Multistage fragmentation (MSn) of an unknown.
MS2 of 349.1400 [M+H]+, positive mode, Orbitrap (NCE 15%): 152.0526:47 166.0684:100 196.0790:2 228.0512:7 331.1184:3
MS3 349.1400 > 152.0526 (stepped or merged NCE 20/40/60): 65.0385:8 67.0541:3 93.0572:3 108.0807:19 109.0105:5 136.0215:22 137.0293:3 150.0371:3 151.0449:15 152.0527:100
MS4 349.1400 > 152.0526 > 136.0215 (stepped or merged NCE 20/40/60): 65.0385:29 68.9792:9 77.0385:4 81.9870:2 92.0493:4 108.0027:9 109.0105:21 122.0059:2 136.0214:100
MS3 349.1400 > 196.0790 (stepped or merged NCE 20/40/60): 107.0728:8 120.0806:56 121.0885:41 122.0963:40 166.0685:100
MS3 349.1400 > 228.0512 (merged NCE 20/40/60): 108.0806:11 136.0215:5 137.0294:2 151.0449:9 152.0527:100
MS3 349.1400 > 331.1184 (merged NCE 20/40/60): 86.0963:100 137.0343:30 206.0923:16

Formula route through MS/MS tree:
C18H25N2OS2+ -(C10H15NOS)-> C8H10NS+ -(CH4)-> C7H6NS+
C18H25N2OS2+ -(C8H11NS)-> C10H14NOS+
C18H25N2OS2+ -(C8H11N)-> C10H14NOS2+
Formula: C18H24N2OS2
Name: 4-{[({[4-(dimethylamino)phenyl]sulfanyl}methoxy)methyl]sulfanyl}-N,N-dimethylaniline
Smiles: CN(C)c1ccc(SCOCSc2ccc(N(C)C)cc2)cc1
